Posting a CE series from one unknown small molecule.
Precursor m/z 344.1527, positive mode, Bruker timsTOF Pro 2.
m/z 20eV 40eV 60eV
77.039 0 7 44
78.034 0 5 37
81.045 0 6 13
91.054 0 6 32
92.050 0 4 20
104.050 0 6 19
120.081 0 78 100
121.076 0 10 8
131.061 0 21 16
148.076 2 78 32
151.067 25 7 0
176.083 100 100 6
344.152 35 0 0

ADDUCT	[M+H]+
FRAGMENTS	151.067 C8H8FN2+; 131.061 C8H7N2+; 121.076 C7H9N2+; 104.050 C7H6N+; 92.050 C6H6N+; 81.045 C4H5N2+; 77.039 C6H5+
FORMULA	C17H18FN5O2
NAME	N-(5-acetamido-2-fluorophenyl)-6-(pyrrolidin-1-yl)pyridazine-3-carboxamide
SMILES	CC(=O)Nc1ccc(F)c(NC(=O)c2ccc(N3CCCC3)nn2)c1
